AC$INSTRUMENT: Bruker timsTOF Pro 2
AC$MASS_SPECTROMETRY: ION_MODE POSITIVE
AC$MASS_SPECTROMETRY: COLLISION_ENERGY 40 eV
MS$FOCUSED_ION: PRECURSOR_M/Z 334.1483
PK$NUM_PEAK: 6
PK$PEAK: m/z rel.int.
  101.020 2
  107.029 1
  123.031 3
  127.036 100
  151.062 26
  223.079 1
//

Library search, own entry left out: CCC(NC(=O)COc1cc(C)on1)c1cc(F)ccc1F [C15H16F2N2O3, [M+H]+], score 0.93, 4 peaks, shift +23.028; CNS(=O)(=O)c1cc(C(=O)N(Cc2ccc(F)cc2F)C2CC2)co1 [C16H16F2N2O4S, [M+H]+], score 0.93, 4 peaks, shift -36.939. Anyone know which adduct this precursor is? [M+H]+. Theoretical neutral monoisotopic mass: 333.1401. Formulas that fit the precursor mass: C13H18F3N5O2 (-0.7 ppm), C16H17F2N5O (+2.7 ppm), C12H25F2NO5S (-3.4 ppm), C15H21F2NO5 (+6.7 ppm); 44 CHNOPSFCl formulas within 10 ppm. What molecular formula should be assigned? C16H17F2N5O. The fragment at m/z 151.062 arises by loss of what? C10H11F2N. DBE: 10. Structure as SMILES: O=C(c1nc2n(n1)CCCN2)N(Cc1ccc(F)cc1F)C1CC1. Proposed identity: N-cyclopropyl-N-[(2,4-difluorophenyl)methyl]-4H,5H,6H,7H-[1,2,4]triazolo[1,5-a]pyrimidine-2-carboxamide.
